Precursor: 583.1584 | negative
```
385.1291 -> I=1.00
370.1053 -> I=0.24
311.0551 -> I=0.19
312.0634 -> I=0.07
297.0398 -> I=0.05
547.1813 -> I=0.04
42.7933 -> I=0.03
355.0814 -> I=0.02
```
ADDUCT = [M+Cl]-
FORMULA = C27H32O12
GROUPS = phenol; alcohol; methoxy; glycoside; benzene ring
SMILES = COc1ccc(-c2oc3c(CCC(C)(C)O)c(OC4OC(CO)C(O)C(O)C4O)cc(O)c3c(=O)c2O)cc1
NAME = Maohuoside A
INSTRUMENT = Orbitrap ID-X
COLLISION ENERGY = merged NCE 20/30/60
